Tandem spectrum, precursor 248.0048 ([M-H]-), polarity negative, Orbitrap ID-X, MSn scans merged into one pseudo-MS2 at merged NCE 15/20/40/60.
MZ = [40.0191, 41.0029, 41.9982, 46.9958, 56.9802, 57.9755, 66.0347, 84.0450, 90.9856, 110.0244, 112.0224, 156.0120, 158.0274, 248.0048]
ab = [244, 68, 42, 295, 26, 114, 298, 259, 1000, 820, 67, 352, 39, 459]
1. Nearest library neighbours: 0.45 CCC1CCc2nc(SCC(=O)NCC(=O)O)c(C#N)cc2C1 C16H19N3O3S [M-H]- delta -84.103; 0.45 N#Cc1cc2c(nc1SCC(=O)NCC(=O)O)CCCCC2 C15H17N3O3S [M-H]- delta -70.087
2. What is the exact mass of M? 249.0129
3. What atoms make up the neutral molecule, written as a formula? C8H11NO4S2
4. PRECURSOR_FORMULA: C8H10NO4S2-
5. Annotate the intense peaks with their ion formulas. 156.0120 C6H6NO2S-; 110.0244 C5H4NO2-; 90.9856 C2H3O2S-; 66.0347 C4H4N-; 46.9958 CH3S-
6. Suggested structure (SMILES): O=C(O)CSCC(=O)NC1CCSC1=O
7. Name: Erdosteine
